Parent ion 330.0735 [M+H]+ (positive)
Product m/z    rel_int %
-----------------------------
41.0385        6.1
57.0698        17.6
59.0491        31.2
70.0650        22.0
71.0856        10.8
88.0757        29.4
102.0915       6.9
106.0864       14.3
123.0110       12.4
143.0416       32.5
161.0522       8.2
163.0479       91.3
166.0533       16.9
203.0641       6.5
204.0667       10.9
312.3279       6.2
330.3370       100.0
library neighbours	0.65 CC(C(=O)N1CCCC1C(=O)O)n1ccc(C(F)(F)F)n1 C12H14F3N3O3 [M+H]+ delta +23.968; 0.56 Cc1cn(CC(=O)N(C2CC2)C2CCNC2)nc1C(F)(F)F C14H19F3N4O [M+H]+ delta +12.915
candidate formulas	C12H18ClF2NO3S (-0.5 ppm), C12H12FN3O7 (+0.9 ppm), C10H14F3N3O4S (+1.6 ppm), C13H11ClF3N5 (+2.2 ppm); 40 CHNOPSFCl formulas within 5 ppm
formula	C10H14F3N3O4S
smiles	COCCS(=O)(=O)NC(=O)C(C)n1ccc(C(F)(F)F)n1
instrument	Orbitrap ID-X
collision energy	merged NCE 20/45/60
